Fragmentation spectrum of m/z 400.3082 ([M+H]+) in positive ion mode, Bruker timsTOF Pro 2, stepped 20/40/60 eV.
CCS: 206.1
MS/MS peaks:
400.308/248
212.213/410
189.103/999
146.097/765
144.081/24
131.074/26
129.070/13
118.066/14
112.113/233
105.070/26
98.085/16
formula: C23H37N5O
rdbe: 8
groups: tertiary amine; urea; pyridine; piperidine; piperazine
smiles: CN1CCN(CC2(C)CCN(C(=O)NCc3ccc4c(n3)CCCC4)CC2)CC1
